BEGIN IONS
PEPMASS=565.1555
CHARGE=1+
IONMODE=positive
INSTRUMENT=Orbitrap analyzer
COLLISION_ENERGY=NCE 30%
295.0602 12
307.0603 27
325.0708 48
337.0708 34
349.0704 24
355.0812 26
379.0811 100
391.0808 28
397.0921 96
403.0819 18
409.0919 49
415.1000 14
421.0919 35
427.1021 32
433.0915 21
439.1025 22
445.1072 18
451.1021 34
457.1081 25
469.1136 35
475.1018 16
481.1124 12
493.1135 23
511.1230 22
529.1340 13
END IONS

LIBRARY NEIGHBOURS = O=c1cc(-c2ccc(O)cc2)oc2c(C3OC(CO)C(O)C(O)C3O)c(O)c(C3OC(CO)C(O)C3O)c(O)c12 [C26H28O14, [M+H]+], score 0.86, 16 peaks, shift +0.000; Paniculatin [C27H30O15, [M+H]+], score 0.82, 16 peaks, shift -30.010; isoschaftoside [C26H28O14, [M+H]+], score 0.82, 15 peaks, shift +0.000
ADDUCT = [M+H]+
FORMULA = C26H28O14
PRECURSOR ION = C26H29O14+
FRAGMENTS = 421.0919 C23H17O8+; 409.0919 C22H17O8+; 397.0921 C21H17O8+; 379.0811 C21H15O7+; 325.0708 C18H13O6+
CLASS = Flavonoids / Flavonoid glycosides
NP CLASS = Shikimates and Phenylpropanoids / Flavonoids / Flavones
NAME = Vicenin 3
SMILES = O=c1cc(-c2ccc(O)cc2)oc2c(C3OCC(O)C(O)C3O)c(O)c(C3OC(CO)C(O)C(O)C3O)c(O)c12
